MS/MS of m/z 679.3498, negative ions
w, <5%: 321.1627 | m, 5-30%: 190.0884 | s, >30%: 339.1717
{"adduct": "[2M-H]-", "neutral_mass": "340.1787", "formula": "C20H24N2O3", "fragments": "339.1717 C20H23N2O3-, 321.1627 C20H21N2O2-, 190.0884 C11H12NO2-", "rdbe": "10", "smiles": "CC(=O)NCc1ccc(C(=O)Nc2cc(C(C)(C)C)ccc2O)cc1", "instrument": "Bruker timsTOF Pro 2", "collision_energy": "20/40/60 eV combined", "ccs": "258.0"}
